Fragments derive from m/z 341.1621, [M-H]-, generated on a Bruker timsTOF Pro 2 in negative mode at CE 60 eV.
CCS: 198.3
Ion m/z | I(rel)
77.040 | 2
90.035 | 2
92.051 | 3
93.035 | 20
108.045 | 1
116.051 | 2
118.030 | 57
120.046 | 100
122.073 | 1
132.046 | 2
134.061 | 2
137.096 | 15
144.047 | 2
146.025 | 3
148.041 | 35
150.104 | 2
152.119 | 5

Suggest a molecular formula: C18H22N4O3. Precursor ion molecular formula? C18H21N4O3-. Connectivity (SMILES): Cn1nc(C(C)(C)C)cc1NC(=O)CN1C(=O)COc2ccccc21.
